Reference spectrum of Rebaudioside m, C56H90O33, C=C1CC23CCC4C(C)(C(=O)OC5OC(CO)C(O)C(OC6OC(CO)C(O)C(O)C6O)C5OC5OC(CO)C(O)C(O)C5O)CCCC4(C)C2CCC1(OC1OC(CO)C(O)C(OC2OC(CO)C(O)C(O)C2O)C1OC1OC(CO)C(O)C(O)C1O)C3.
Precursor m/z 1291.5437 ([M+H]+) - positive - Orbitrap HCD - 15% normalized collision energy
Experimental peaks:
487.166;0.09 C18H31O15+|325.113;1.00
289.092;0.07|163.060;0.13 C6H11O5+
145.049;0.09 C6H9O4+
